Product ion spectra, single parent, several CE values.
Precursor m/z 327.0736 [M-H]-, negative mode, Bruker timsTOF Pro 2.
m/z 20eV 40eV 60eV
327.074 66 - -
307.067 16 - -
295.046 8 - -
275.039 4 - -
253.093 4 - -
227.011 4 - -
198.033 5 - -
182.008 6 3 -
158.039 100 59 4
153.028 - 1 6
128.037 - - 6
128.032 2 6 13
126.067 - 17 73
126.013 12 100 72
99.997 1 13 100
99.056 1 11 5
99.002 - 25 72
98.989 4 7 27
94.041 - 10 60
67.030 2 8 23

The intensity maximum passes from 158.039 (C5H8N3OS-) at low energy to 99.997 (C2H2N3S-) at high energy.
{"fragments": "307.067 C13H12FN4O2S-, 158.039 C5H8N3OS-, 128.032 C6H4F2N-, 126.067 C5H8N3O-, 126.013 C4H4N3S-, 99.997 C2H2N3S-, 99.002 C3H3N2S-, 94.041 C4H4N3-", "formula": "C13H14F2N4O2S", "smiles": "COCCn1cnnc1SCC(=O)Nc1cc(F)ccc1F"}
